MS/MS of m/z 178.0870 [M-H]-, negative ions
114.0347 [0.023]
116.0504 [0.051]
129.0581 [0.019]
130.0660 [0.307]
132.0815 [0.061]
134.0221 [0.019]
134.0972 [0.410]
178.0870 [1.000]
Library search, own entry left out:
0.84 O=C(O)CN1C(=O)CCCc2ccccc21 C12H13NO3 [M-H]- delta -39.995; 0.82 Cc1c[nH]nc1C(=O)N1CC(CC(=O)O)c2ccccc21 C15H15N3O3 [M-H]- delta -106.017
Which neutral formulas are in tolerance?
C10H13NO2 (-2.0 ppm), C5H14ClN5 (+2.8 ppm)
What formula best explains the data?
C10H13NO2
Formula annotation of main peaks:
134.0972 C9H12N-; 132.0815 C9H10N-; 130.0660 C9H8N-
What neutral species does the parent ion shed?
CO2 (carbon dioxide) to 134.0972; CH2O2 (formic acid (or H2O + CO)) to 132.0815
Which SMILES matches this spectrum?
OC(=O)CNc1c(C)cccc1C
Instrument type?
Orbitrap ID-X, MSn scans merged into one pseudo-MS2
Which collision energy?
NCE 20/30/40/60 merged
